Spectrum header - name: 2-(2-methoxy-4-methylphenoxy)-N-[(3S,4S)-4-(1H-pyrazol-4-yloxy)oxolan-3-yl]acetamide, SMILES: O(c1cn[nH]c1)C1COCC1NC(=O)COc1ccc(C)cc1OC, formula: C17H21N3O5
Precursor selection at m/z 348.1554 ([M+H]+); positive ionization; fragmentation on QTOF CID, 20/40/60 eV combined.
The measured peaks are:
x:91.0543 | relInt:9
x:123.0807 | relInt:6
x:136.0525 | relInt:80
x:138.0679 | relInt:15
x:151.0756 | relInt:40
x:153.0668 | relInt:11
x:170.0931 | relInt:12
x:182.0932 | relInt:17
x:330.1461 | relInt:8
x:348.1556 | relInt:100
CCS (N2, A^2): 177.0
